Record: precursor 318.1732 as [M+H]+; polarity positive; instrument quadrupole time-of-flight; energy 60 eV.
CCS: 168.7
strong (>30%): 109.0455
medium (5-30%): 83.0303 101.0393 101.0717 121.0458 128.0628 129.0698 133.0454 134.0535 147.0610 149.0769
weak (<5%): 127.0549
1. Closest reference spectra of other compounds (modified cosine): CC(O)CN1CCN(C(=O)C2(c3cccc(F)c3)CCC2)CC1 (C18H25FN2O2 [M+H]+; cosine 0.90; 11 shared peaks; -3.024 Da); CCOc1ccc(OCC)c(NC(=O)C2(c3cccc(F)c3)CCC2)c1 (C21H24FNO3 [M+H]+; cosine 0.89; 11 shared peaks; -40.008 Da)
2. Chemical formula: C16H20FN5O
3. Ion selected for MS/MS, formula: C16H21FN5O+
4. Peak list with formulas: 121.0458 C8H6F+; 109.0455 C7H6F+; 101.0717 C4H9N2O+
5. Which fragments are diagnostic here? 109.0455 = fluorobenzyl
6. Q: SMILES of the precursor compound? n1cnn(CC(C)NC(=O)NCC2(c3cccc(F)c3)CC2)c1
